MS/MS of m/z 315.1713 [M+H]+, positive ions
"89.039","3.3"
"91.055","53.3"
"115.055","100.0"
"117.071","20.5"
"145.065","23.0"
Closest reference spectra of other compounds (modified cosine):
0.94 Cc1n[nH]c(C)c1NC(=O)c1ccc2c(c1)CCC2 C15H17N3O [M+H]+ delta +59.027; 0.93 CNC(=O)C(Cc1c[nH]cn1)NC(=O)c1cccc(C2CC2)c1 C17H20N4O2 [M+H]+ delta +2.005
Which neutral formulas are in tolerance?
C11H28ClN4O2P (+0.6 ppm), C18H22N2O3 (+3.1 ppm), C10H27ClN6OS (-4.9 ppm), C15H26ClF3O (+5.1 ppm), C14H26F3O2P (+5.6 ppm); 36 CHNOPSFCl formulas within 10 ppm
What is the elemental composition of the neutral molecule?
C18H22N2O3
Anyone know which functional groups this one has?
amide, benzene ring, pyrrolidine
2D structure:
NC(=O)C12CCOCC1CN(C(=O)c1cccc(C3CC3)c1)C2
Which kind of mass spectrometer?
Bruker timsTOF Pro 2
Collision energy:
60 eV
Collision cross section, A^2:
175.8
